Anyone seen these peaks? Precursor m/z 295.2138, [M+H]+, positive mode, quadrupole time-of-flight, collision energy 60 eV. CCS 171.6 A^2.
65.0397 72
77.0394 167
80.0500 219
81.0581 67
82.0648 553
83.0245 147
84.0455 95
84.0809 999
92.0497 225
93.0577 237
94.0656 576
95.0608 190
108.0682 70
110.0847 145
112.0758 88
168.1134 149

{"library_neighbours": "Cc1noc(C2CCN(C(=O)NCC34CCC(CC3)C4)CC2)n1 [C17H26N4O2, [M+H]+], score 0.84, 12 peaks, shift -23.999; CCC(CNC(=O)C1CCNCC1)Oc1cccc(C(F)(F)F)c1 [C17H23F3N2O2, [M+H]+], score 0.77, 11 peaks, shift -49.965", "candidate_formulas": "C12H27FN4O3 (-0.7 ppm), C15H26N4O2 (+3.2 ppm), C10H24F2N8 (-9.1 ppm); 10 CHNOPSFCl formulas within 10 ppm", "formula": "C15H26N4O2", "groups": "urea; piperidine", "smiles": "CCC(CC)CNC(=O)N1CCC(c2nc(C)no2)CC1"}
